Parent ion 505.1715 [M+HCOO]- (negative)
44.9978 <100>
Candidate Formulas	C24H28O9 (-0.1 ppm), C19H25N8O4P (-0.7 ppm), C29H24N4S (+2.5 ppm); 128 CHNOPSFCl formulas within 5 ppm
Formula	C24H28O9
Fragments	44.9978 CHO2-
Class	Lipids and lipid-like molecules > Prenol lipids > Terpene lactones
Np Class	Terpenoids; Diterpenoids; Colensane and Clerodane diterpenoids
Smiles	CC(=O)OCC12C(=O)CC(C)C3(CC(c4ccoc4)OC3=O)C1CCC(OC(C)=O)C21CO1
Name	Teucryeminone
Main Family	Lamiaceae
Instrument	Orbitrap ID-X
Collision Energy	merged NCE 15/20/60
